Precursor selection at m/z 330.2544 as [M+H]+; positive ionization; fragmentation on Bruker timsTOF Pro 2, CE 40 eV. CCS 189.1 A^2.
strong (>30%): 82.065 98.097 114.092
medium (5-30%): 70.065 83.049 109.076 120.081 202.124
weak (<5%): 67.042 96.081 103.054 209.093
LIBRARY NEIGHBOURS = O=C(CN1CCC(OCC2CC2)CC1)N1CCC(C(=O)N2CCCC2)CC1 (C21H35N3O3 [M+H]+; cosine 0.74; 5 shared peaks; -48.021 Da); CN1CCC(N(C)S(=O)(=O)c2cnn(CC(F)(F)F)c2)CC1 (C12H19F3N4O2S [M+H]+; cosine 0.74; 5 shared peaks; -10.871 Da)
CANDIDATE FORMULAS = C20H31N3O (+1.2 ppm), C18H36NO2P (-3.8 ppm), C19H36ClNO (-4.3 ppm), C15H31F4N3 (+5.2 ppm), C17H35N3OS (-9.0 ppm); 8 CHNOPSFCl formulas within 10 ppm
FORMULA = C20H31N3O
FRAGMENTS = 114.092 C6H12NO+; 98.097 C6H12N+; 82.065 C5H8N+
SMILES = CC1CC1C(=O)NC(CN(C)C1CCN(C)CC1)c1ccccc1
NAME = 2-methyl-N-{2-[methyl(1-methylpiperidin-4-yl)amino]-1-phenylethyl}cyclopropane-1-carboxamide
